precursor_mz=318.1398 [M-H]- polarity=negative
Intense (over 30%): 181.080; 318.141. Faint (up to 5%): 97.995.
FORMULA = C15H21N5OS
SMILES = C1CCCCC1c1cnc(NC(=O)NCc2ccnn2C)s1
NAME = 1-(5-cyclohexyl-1,3-thiazol-2-yl)-3-[(1-methyl-1H-pyrazol-5-yl)methyl]urea
INSTRUMENT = Bruker timsTOF Pro 2
COLLISION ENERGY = 20 eV
CCS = 185.6
